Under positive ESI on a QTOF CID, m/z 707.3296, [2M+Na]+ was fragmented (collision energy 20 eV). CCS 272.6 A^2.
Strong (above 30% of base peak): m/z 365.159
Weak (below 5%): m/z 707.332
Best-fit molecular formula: C18H22N4O3
Peak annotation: 365.159 C18H22N4NaO3+
